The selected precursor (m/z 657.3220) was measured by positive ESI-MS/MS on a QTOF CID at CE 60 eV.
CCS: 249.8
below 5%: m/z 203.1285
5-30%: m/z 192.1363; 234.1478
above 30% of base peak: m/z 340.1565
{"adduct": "[2M+Na]+", "neutral_mass": "317.1661", "formula": "C15H27NO4S", "smiles": "N1(C(=O)CS(=O)(=O)C(C)C)CCOC2(CCCCCC2)C1"}
